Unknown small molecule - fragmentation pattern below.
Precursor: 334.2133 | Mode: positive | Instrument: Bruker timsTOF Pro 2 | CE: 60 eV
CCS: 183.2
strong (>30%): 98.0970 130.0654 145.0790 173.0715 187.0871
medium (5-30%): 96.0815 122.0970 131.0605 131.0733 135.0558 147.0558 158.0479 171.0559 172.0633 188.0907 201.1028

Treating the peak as [M+H]+ leaves a neutral of 334.2133 - 1.0073 = 333.2060 Da.
Neutral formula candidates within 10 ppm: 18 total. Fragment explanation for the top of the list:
C18H27N3O3 +2.3 ppm, 87%
C16H24FN7 -5.1 ppm, 28%
C11H24FN9O2 +7.0 ppm, 27%
The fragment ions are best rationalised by C18H27N3O3 (delta +2.3 ppm, RDBE 7).
Explaining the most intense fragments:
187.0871 C11H11N2O+, loss of C7H17NO2
173.0715 C10H9N2O+, loss of C8H19NO2
172.0633 C10H8N2O+, loss of C8H20NO2
135.0558 C7H7N2O+, loss of C11H21NO2
98.0970 C6H12N+, loss of C12H16N2O3
These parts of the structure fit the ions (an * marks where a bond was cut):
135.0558 *n1c(=O)[nH]c2ccccc21
98.0970 *CN1CCC(*)CC1
The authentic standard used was 1-{1-[2-hydroxy-3-(propan-2-yloxy)propyl]piperidin-4-yl}-2,3-dihydro-1H-1,3-benzodiazol-2-one, C18H27N3O3, SMILES CC(C)OCC(O)CN1CCC(n2c(=O)[nH]c3ccccc32)CC1.
The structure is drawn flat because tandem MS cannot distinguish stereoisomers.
